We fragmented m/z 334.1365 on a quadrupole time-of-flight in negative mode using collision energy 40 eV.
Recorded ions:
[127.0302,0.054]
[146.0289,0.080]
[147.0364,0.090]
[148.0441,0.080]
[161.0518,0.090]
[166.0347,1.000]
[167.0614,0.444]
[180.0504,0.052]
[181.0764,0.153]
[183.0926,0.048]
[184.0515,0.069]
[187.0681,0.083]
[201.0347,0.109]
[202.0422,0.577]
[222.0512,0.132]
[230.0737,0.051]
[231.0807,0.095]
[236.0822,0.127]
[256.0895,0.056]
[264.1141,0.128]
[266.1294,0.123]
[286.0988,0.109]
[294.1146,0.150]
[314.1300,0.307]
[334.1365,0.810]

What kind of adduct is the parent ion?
[M-H]-
Candidate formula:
C17H19F2N3O2
Structure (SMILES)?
O=C(c1cccc2[nH]c(C(F)F)nc12)N(CC1CCOC1)C1CC1
